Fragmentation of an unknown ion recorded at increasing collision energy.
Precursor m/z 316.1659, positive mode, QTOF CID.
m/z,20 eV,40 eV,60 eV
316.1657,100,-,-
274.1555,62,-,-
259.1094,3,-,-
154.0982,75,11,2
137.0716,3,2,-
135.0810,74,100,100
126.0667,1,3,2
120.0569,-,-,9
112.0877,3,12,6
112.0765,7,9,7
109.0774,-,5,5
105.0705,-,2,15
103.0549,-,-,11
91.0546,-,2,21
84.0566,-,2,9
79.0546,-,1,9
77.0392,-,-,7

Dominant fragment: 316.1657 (C17H22N3O3+) at low energy, 135.0810 (C9H11O+) at high energy.
{"adduct": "[M+H]+", "fragments": "274.1555 C15H20N3O2+; 154.0982 C7H12N3O+; 135.0810 C9H11O+; 112.0877 C5H10N3+; 105.0705 C8H9+; 103.0549 C8H7+; 91.0546 C7H7+", "formula": "C17H21N3O3", "smiles": "Cc1cc(OC)ccc1Cc1nc(C2CC(=O)N(CC)C2)no1"}
